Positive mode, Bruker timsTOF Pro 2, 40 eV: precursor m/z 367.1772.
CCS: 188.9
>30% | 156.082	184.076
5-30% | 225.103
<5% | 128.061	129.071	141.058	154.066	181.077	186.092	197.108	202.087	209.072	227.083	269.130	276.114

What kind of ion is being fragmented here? [M+H]+. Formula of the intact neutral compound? C20H22N4O3. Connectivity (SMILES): CCc1nnc(C2CC(O)CN2C(=O)c2cc3ccc(C)cc3nc2C)o1.
